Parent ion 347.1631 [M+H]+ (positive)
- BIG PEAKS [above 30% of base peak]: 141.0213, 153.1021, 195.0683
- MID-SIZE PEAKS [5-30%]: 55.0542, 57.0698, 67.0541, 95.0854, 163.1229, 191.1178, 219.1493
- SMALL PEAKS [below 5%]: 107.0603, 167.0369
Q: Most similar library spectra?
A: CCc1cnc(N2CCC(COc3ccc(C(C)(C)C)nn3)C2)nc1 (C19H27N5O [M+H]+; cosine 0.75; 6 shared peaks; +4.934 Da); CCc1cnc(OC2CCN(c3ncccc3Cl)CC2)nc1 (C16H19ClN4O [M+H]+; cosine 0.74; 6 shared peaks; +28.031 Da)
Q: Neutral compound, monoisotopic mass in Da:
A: 346.1560
Q: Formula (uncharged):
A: C18H23ClN4O
Q: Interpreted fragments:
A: 219.1493 C13H19N2O+, 195.0683 C10H12ClN2+, 191.1178 C11H15N2O+, 163.1229 C10H15N2+, 153.1021 C8H13N2O+, 141.0213 C6H6ClN2+, 67.0541 C5H7+, 55.0542 C4H7+
Q: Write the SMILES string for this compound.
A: CC(C)(C)c1ccc(=O)n(C2CCN(c3ccncc3Cl)CC2)n1
Q: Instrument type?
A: Orbitrap ID-X
Q: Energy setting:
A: NCE 60%
